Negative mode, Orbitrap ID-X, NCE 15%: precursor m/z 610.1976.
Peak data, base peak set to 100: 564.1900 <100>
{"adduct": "[M+HCOO]-", "candidate_formulas": "C31H28ClN7O2 (+0.2 ppm), C28H37ClNO7P (-0.4 ppm), C19H40ClN5O8S2 (-2.3 ppm), C25H32ClF4N3O5 (+4.8 ppm); 262 CHNOPSFCl formulas within 5 ppm", "formula": "C31H28ClN7O2", "smiles": "CN(C)CC=CC(=O)Nc1ccc(C(=O)Nc2cccc(Nc3ncc(Cl)c(-c4c[nH]c5ccccc45)n3)c2)cc1", "name": "THZ1"}
